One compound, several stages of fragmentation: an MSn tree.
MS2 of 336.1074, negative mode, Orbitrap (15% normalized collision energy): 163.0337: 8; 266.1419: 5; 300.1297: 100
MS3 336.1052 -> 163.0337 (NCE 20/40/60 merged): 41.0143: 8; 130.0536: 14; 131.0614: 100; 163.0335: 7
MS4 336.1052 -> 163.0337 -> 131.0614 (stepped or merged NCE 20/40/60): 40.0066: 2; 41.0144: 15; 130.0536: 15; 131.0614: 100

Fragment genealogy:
C15H19ClN5S- -(C7H12ClN3)-> C8H7N2S- -(S)-> C8H7N2-
Adduct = [M+Cl]-
Formula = C15H19N5S
Smiles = N(C(=S)NN(C)c1nc(C)cnc1C)c1ccc(C)cc1
